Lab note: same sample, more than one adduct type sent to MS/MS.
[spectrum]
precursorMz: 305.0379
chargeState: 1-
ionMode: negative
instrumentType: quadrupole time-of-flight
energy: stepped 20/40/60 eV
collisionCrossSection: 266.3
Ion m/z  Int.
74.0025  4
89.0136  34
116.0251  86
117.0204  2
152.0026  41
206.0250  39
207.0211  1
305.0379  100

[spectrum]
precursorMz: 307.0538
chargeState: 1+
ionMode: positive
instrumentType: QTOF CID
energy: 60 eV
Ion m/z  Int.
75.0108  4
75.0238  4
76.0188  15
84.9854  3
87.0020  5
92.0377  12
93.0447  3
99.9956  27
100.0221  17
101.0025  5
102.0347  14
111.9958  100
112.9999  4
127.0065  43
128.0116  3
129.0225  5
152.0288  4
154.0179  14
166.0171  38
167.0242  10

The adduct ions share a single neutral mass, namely 306.0452 from 305.0379 as [M-H]-, 306.0465 from 307.0538 as [M+H]+.
Question: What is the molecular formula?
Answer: C12H11ClN6S
Question: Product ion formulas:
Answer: from the [M+H]+ precursor, 166.0171 C7H5ClN3+; 111.9958 C3H2N3S+; 87.0020 C2H3N2S+
Question: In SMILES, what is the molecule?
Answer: C(Nc1nc(C2CC2)ns1)c1nnc2ccc(Cl)cn12
Question: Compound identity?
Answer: N-({6-chloro-[1,2,4]triazolo[4,3-a]pyridin-3-yl}methyl)-3-cyclopropyl-1,2,4-thiadiazol-5-amine
